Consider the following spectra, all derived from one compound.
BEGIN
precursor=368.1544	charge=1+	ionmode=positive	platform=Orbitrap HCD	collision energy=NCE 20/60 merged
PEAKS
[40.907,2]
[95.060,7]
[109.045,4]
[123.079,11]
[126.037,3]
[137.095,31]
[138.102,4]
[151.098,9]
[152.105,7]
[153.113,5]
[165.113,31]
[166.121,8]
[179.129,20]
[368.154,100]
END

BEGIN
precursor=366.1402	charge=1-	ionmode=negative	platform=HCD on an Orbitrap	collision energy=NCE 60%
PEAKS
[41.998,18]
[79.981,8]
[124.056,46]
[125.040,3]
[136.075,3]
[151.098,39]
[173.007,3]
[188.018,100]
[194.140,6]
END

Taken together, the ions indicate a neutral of 367.1471 from 368.1544 as [M+H]+; 367.1475 from 366.1402 as [M-H]-.
Formula: C16H22FN5O2S
Fragments: from the [M+H]+ precursor, 179.129 C9H15N4+; 165.113 C8H13N4+; 151.098 C7H11N4+; 137.095 C7H11N3+; 123.079 C6H9N3+
Smiles: Cc1nc(NCCNS(=O)(=O)c2cc(F)ccc2C)cc(N(C)C)n1
